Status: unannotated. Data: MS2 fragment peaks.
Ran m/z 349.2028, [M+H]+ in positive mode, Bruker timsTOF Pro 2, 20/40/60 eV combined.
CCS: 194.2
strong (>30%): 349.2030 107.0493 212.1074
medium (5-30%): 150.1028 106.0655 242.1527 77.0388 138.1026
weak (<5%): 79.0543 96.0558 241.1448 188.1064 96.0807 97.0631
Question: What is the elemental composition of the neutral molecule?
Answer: C21H24N4O
Question: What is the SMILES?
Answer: Oc1cccc(CNc2ccc(Cc3nnc4n3CCCCC4)cc2)c1
